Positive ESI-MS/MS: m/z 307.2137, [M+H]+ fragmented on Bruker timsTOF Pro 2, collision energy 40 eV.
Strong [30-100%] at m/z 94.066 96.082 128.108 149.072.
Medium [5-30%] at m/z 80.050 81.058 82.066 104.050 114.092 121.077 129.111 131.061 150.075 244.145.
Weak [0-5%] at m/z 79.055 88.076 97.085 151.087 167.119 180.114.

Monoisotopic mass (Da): 306.2056
Proposed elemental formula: C16H26N4O2
Output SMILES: CN(CC1CC(OC)CN1C)C(=O)c1cncnc1C(C)C
What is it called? N-{[(2S,4S)-4-methoxy-1-methylpyrrolidin-2-yl]methyl}-N-methyl-4-(propan-2-yl)pyrimidine-5-carboxamide
